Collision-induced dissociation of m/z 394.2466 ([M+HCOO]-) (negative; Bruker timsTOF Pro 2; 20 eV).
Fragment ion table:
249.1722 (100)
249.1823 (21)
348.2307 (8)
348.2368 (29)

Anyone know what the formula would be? C18H31N5O2
Fragment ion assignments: 249.1722 C13H21N4O-
What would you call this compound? N1-(2-methylpropyl)-N3-{[1-(propan-2-yl)-1H-pyrazol-3-yl]methyl}piperidine-1,3-dicarboxamide
Top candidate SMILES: CC(C)CNC(=O)N1CCCC(C(=O)NCc2ccn(C(C)C)n2)C1
